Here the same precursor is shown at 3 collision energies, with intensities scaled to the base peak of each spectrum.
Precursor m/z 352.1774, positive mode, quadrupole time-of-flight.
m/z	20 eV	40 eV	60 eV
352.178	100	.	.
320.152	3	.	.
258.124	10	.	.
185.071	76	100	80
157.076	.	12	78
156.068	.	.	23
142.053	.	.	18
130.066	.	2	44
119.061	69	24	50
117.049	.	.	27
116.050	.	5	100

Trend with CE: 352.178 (C19H22N5O2+) dominant early, 116.050 (C8H6N+) dominant late.
adduct	[M+H]+
fragments	185.071 C11H9N2O+, 157.076 C10H9N2+, 156.068 C10H8N2+, 142.053 C9H6N2+, 130.066 C9H8N+, 119.061 C7H7N2+, 116.050 C8H6N+
formula	C19H21N5O2
smiles	COC1CC(c2ncc[nH]2)N(C(=O)c2ccc(-n3ccc(C)n3)cc2)C1
